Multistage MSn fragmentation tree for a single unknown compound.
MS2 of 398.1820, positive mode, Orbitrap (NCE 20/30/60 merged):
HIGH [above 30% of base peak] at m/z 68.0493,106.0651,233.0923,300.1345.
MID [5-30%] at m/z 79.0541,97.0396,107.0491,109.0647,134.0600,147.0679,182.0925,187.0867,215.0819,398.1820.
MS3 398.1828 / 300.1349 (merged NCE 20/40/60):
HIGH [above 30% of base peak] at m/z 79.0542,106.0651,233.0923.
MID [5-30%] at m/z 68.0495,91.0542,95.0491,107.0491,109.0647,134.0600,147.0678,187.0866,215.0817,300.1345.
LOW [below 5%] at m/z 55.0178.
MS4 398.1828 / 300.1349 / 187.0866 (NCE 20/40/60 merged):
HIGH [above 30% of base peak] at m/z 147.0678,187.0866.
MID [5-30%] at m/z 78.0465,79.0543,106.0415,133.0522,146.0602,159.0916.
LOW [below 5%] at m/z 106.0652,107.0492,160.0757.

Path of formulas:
C20H24N5O4+, minus C4H6N2O gives C16H18N3O3+, minus C5H7NO2 gives C11H11N2O+
Question: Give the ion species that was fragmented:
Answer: [M+H]+
Question: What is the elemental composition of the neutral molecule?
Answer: C20H23N5O4
Question: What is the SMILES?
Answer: CCc1nnc(C2CC(O)CN2C(=O)C2=NN(c3cccc(C)c3)C(=O)CC2)o1
